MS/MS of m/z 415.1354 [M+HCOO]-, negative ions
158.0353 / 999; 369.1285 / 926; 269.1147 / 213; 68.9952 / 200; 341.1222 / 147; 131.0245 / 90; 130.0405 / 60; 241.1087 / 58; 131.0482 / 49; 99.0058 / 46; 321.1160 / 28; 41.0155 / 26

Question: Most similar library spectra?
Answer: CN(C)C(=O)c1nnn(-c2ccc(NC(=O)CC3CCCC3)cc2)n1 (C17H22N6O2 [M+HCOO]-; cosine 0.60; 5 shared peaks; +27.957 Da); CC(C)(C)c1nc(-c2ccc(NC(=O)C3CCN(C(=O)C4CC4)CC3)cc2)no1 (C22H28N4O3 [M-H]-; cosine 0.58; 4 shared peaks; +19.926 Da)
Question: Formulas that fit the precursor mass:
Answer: C17H20F6O2 (+1.2 ppm), C15H17F3N6O2 (+1.9 ppm), C14H28Cl2N4OS (+3.0 ppm), C20H19F5O (+4.3 ppm); 51 CHNOPSFCl formulas within 5 ppm
Question: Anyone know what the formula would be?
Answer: C15H17F3N6O2
Question: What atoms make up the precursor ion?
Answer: C16H18F3N6O4-
Question: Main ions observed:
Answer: 369.1285 C15H16F3N6O2-, 269.1147 C13H13N6O-, 131.0245 C7H3N2O-, 130.0405 C7H4N3-, 99.0058 C2H2F3O-, 68.9952 CF3-
Question: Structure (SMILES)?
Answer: O=C(Nc1ccc(-n2cnnn2)cc1)N1CCCC(OCC(F)(F)F)C1
Question: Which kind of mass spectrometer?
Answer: Orbitrap ID-X
Question: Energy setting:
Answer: NCE 15/20/60 merged
